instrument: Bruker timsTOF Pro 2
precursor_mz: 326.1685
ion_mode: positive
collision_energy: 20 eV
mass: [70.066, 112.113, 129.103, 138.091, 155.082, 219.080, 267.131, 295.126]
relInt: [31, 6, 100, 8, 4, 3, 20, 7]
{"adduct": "[M+H]+", "neutral_losses": "CH5N (methylamine) to 295.126", "formula": "C16H21F2N3O2", "smiles": "CNC(=O)C1CCCN1C(=O)NCC(C)c1ccc(F)c(F)c1", "name": "N1-[2-(3,4-difluorophenyl)propyl]-N2-methylpyrrolidine-1,2-dicarboxamide"}
